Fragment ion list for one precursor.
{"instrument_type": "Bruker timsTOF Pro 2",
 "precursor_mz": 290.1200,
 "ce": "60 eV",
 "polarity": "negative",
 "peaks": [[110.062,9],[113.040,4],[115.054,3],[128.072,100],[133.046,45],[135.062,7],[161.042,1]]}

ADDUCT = [M-H]-
FORMULA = C16H18FNO3
SMILES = O=C(CC=Cc1ccc(F)cc1)NC1CCC(C(=O)O)C1
